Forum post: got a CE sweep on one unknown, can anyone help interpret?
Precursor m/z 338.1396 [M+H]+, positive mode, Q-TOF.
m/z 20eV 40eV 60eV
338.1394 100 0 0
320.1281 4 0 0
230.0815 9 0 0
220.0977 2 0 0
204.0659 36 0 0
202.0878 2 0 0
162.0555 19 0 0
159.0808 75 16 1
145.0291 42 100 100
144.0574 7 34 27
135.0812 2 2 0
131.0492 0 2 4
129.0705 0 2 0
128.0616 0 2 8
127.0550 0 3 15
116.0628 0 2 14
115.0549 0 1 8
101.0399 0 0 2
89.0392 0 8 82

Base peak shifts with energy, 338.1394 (C20H20NO4+) first, then 145.0291 (C9H5O2+) at the top of the ramp.
Fragments: 204.0659 C11H10NO3+; 162.0555 C9H8NO2+; 159.0808 C11H11O+; 145.0291 C9H5O2+; 144.0574 C10H8O+; 127.0550 C10H7+; 116.0628 C9H8+; 89.0392 C7H5+
Formula: C20H19NO4
Smiles: COc1cccc(C2CC(O)CN2C(=O)c2cc3ccccc3o2)c1
